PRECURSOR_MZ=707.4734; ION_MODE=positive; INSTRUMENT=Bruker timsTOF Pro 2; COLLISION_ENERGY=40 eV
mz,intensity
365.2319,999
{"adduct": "[2M+Na]+", "formula": "C20H30N4O", "fragments": "365.2319 C20H30N4NaO+"}
